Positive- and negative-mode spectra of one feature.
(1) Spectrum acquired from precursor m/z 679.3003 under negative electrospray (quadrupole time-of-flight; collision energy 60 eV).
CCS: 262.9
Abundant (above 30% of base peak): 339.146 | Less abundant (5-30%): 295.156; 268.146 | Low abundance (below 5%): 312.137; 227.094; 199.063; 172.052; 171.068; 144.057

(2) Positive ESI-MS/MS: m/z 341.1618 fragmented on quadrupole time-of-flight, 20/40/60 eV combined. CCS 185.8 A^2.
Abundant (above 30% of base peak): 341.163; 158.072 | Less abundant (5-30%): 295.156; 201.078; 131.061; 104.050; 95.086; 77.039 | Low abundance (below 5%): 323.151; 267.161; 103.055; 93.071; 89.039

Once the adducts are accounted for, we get 340.1538 from 679.3003 as [2M-H]-, 340.1545 from 341.1618 as [M+H]+.
Molecular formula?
C18H20N4O3
What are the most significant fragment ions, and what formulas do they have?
from the [M+H]+ precursor, 295.156 C17H19N4O+, 201.078 C10H9N4O+, 158.072 C9H8N3+, 104.050 C7H6N+, 95.086 C7H11+
What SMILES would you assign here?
O=C(O)C12CCC(C(=O)NCc3cccc(-n4cncn4)c3)(CC1)C2
Title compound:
4-({[3-(1H-1,2,4-triazol-1-yl)phenyl]methyl}carbamoyl)bicyclo[2.2.1]heptane-1-carboxylic acid
